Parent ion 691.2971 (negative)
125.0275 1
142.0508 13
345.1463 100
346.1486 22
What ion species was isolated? [2M-H]-. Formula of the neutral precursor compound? C18H22N2O5. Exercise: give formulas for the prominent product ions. 345.1463 C18H21N2O5-; 142.0508 C6H8NO3-. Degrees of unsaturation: 9. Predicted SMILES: OC(=O)C1CCC1C(=O)NC1CC(=O)N(CCOc2ccccc2)C1. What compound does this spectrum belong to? 2-{[5-oxo-1-(2-phenoxyethyl)pyrrolidin-3-yl]carbamoyl}cyclobutane-1-carboxylic acid. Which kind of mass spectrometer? Bruker timsTOF Pro 2. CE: 40 eV. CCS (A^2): 256.3.
